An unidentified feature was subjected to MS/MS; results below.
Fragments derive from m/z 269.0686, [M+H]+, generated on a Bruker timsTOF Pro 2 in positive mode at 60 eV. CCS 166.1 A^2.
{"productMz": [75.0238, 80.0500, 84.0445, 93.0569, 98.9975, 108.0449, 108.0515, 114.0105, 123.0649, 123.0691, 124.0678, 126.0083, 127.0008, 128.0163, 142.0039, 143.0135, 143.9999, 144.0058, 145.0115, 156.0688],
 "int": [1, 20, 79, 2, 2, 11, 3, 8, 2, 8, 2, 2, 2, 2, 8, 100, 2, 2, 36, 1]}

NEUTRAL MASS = 268.0615
FORMULA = C12H13ClN2O3
RDBE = 7
GROUPS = amide; lactam; methoxy; benzene ring; aryl chloride
SMILES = COc1ccc(Cl)cc1NC(=O)C1CCC(=O)N1
